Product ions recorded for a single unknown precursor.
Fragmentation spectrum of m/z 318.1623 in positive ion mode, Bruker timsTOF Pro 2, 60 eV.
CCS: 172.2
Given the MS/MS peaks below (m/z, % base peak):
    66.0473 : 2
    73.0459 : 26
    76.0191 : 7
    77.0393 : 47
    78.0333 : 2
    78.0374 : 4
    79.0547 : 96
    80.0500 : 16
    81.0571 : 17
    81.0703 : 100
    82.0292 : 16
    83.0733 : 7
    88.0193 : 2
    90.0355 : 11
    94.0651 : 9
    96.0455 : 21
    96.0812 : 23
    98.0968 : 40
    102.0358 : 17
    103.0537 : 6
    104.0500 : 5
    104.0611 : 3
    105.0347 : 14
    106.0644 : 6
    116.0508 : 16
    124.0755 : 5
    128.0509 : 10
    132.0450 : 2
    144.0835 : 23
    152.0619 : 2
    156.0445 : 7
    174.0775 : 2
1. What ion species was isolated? [M+H]+
2. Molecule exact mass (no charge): 317.1540
3. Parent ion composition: C17H21FN3O2+
4. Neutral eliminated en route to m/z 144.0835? C10H10N2O
5. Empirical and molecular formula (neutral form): C17H20FN3O2
6. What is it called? 3-fluoro-3-methyl-N-(3-methyl-5-phenyl-1,2-oxazol-4-yl)piperidine-1-carboxamide
7. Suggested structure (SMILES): C1CN(C(=O)Nc2c(C)noc2-c2ccccc2)CC(C)(F)C1
